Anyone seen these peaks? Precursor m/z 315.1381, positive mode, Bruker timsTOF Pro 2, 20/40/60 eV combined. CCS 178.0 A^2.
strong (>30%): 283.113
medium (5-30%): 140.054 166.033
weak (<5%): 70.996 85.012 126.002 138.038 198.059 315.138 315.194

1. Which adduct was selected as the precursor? [M+H]+
2. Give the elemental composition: C14H22N2O4S
3. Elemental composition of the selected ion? C14H23N2O4S+
4. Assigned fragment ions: 283.113 C13H19N2O3S+; 166.033 C8H8NOS+; 140.054 C7H10NS+
5. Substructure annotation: amide, alcohol, methoxy, pyrrolidine, thiazole
6. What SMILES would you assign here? c1(C(C)(C)OC)nc(C)c(C(=O)N2CCC(O)(CO)C2)s1
